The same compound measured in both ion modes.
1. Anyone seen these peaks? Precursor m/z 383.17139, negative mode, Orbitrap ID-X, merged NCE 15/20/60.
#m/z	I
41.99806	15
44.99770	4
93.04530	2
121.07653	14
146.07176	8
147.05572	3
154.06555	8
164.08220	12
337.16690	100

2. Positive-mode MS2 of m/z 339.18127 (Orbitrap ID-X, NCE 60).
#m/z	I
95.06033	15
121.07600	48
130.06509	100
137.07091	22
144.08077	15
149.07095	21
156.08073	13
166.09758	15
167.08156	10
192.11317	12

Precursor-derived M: 338.1732 from 383.17139 as [M+HCOO]-; 338.1740 from 339.18127 as [M+H]+.
Question: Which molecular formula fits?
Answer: C19H22N4O2
Question: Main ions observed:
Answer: from the [M+HCOO]- precursor, 337.16690 C19H21N4O2-; 164.08220 C8H10N3O-; 154.06555 C11H8N-; 121.07653 C7H9N2-; 41.99806 CNO-
Question: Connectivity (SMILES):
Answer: O=C(NC(CO)Cc1c[nH]c2ccccc12)C1CCc2nccn2C1
